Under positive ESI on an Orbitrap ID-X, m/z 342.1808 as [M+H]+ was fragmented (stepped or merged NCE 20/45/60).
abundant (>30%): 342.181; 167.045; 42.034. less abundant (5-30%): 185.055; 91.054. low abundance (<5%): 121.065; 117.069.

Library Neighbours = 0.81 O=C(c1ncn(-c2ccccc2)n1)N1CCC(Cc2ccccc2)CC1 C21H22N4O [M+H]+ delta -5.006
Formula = C19H23N3O3
Fragments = 167.045 C7H7N2O3+, 91.054 C7H7+, 42.034 C2H4N+
Rdbe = 10
Smiles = COc1ncnc(OC)c1C(=O)N1CCC(Cc2ccccc2)CC1
